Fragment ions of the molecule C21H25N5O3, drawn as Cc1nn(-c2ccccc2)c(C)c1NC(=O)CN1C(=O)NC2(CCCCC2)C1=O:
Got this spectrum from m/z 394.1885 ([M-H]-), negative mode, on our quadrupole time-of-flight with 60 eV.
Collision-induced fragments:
{118.0669, 9}(C8H8N-) {120.0800, 7}(C8H10N-) {124.0772, 7}(C7H10NO-) {130.0533, 35} {164.0710, 13}(C9H10NO2-) {167.0823, 100}(C8H11N2O2-) {241.1059, 7} {243.1239, 8}(C13H15N4O-)
CCS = 205.5
